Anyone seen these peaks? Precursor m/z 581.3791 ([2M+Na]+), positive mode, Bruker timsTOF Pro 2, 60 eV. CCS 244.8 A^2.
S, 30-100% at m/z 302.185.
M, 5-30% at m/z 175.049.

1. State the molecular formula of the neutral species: C15H25N3O2
2. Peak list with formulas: 302.185 C15H25N3NaO2+; 175.049 C7H8N2NaO2+
3. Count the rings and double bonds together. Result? 5
4. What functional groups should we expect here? urea
5. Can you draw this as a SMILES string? CCc1cc(CNC(=O)N2CCCC(C)(C)CC2)on1
